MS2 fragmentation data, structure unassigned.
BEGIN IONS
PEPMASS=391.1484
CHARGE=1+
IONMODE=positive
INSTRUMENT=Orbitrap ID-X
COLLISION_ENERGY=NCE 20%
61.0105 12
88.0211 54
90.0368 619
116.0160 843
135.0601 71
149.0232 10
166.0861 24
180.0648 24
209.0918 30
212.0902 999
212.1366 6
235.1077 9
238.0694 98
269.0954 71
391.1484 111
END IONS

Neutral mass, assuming [M+H]+: 391.1484 - 1.0073 = 390.1411 Da.
Mass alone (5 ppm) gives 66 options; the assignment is C20H23FN2O3S, error -0.6 ppm, RDBE 10.
Reading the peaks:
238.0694 C12H13FNOS+, loss of C8H11NO2
212.0902 C11H15FNS+, loss of C9H9NO3
135.0601 C9H8F+, loss of C11H16N2O3S
116.0160 C4H6NOS+, loss of C16H18FNO2
90.0368 C3H8NS+, loss of C17H16FNO3
Portions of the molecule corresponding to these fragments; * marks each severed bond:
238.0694 *C(=O)N1CCSC(c2ccccc2F)CC1
212.0902 *N1CCSC(c2ccccc2F)CC1
135.0601 *CCC(*)c1ccccc1F
Answer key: N-(3,4-dimethoxyphenyl)-7-(2-fluorophenyl)-1,4-thiazepane-4-carboxamide (C20H23FN2O3S); SMILES COc1ccc(NC(=O)N2CCSC(c3ccccc3F)CC2)cc1OC
